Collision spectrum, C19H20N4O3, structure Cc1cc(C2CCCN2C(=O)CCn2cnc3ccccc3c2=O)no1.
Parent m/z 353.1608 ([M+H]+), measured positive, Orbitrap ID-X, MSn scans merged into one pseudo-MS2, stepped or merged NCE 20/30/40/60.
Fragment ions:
Abundant [over 30%]: 55.0178 [C3H3O+] 70.0650 [C4H8N+] 147.0552 [C8H7N2O+] 201.0658 [C11H9N2O2+]
Less abundant [5 to 30%]: 65.0385 92.0494 [C6H6N+] 95.0491 [C6H7O+] 104.0494 [C7H6N+] 124.0756 [C7H10NO+] 130.0286 [C8H4NO+] 207.1129 [C11H15N2O2+] 353.1607 [C19H21N4O3+]
